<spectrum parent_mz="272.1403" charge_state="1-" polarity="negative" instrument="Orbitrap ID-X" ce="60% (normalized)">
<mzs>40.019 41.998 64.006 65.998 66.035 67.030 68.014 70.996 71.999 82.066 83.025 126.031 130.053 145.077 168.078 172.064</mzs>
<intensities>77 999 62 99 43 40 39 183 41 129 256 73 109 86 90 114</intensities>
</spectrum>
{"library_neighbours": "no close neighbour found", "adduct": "[M-H]-", "formula": "C15H19N3O2", "smiles": "CC(Nc1cc(=O)n(C(C)C)c(=O)[nH]1)c1ccccc1", "name": "Mavacamten"}
